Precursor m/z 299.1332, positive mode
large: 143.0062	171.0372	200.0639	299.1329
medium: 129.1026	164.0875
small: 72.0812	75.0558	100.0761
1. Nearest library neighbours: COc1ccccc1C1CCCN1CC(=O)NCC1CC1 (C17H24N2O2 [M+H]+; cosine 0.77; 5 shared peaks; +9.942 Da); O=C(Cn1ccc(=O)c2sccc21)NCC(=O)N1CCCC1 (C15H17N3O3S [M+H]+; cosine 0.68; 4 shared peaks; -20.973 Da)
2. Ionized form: [M+H]+
3. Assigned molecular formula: C15H20ClFN2O
4. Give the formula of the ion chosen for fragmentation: C15H21ClFN2O+
5. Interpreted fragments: 200.0639 C10H12ClFN+; 171.0372 C9H9ClF+; 143.0062 C7H5ClF+
6. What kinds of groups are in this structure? amide; secondary amine; benzene ring; aryl fluoride; aryl chloride
7. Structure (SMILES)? CC(Cc1ccc(F)cc1Cl)NCC(=O)NCC1CC1
8. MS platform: Bruker timsTOF Pro 2
9. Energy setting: 20 eV
